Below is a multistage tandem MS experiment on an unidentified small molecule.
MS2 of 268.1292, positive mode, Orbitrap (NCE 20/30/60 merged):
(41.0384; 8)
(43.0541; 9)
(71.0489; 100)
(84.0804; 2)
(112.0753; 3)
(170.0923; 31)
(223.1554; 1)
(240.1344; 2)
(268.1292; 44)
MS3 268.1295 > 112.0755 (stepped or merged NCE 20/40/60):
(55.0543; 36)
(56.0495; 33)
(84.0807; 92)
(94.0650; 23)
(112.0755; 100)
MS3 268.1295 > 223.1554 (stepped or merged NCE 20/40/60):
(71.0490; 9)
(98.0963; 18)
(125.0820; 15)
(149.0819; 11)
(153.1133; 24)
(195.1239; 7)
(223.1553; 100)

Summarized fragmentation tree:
C12H18N3O4+ -(C6H8N2O3)-> C6H10NO+
State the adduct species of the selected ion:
[M+H]+
Q: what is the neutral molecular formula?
C12H17N3O4
Which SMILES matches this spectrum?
o1c(C2CCN(C(=O)C3CCCO3)CC2)n[nH]c1=O
